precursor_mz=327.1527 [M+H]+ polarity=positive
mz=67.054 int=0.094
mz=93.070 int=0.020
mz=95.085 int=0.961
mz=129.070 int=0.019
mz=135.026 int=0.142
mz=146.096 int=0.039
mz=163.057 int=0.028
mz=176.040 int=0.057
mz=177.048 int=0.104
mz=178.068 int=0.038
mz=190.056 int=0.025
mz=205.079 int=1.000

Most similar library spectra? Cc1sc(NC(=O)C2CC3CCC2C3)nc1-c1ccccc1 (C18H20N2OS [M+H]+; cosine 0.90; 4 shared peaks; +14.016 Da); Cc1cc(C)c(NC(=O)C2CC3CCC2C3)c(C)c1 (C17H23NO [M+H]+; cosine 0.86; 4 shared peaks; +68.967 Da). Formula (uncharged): C19H22N2OS. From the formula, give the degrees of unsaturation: 10. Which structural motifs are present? amide, benzene ring, thiazole. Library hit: N-[4-(4-ethylphenyl)-1,3-thiazol-2-yl]bicyclo[2.2.1]heptane-2-carboxamide. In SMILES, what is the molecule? CCc1ccc(-c2csc(NC(=O)C3CC4CCC3C4)n2)cc1. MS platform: Orbitrap ID-X. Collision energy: 60% (normalized).
